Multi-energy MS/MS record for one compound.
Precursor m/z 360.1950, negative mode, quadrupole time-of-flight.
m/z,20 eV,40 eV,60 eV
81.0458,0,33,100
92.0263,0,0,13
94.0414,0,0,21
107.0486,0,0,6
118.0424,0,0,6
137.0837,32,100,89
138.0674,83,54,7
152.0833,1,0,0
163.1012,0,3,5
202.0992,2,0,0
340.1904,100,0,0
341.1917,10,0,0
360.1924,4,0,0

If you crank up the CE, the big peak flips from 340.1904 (C17H22N7O-) to 81.0458 (C4H5N2-).
{"adduct": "[M-H]-", "formula": "C17H24FN7O", "smiles": "Cc1nc(C(=O)N(C)CC2CC(F)CN2c2ccnc(N(C)C)n2)c[nH]1"}
